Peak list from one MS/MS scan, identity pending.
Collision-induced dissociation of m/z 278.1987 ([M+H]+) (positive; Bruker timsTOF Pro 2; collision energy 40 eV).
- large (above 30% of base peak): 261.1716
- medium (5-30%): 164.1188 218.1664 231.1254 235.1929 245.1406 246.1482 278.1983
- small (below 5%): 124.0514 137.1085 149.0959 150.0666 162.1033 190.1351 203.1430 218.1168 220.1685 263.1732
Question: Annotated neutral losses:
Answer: H3N (ammonia) to 261.1716
Question: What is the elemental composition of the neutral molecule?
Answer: C14H23N5O
Question: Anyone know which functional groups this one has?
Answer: aniline nitrogen, urea, piperidine, pyrimidine
Question: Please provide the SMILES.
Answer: c1(N2CCC(NC(N)=O)CC2)ccnc(C(C)(C)C)n1
Question: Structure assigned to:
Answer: [1-(2-tert-butylpyrimidin-4-yl)piperidin-4-yl]urea
